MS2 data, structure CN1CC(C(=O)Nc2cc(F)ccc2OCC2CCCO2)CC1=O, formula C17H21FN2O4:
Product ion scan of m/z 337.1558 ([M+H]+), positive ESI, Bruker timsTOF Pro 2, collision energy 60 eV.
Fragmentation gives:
67.0546 <16>
70.0652 <50>
80.0504 <6>
85.0654 <14>
98.0612 <100>
111.0244 <7>
126.0360 <9>
164.0508 <8>
